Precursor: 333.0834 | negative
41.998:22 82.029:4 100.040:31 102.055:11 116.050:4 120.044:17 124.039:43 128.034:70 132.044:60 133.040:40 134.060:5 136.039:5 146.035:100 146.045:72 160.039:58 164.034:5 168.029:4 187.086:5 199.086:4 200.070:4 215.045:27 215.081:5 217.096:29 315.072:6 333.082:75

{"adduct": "[M-H]-", "formula": "C14H14N4O6", "fragments": "315.072 C14H11N4O5-, 146.045 C5H8NO4-, 146.035 C7H4N3O-, 128.034 C5H6NO3-, 124.039 C6H6NO2-, 102.055 C4H8NO2-, 100.040 C4H6NO2-, 41.998 CNO-", "diagnostic_ions": "41.998 = cyanate", "smiles": "n1nc2ccccc2c(=O)n1CC(=O)NC(CCC(=O)O)C(=O)O", "instrument": "Orbitrap ID-X", "collision_energy": "NCE 20"}
